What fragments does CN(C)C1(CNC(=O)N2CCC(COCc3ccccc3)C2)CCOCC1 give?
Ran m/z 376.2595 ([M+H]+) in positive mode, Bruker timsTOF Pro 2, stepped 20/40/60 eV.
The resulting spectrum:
91.055 999 C7H7+
97.065 49 C6H9O+
128.071 117 C6H10NO2+
185.129 227 C9H17N2O2+
192.139 340 C12H18NO+
218.119 54 C13H16NO2+
331.203 414 C19H27N2O3+
376.261 657 C21H34N3O3+
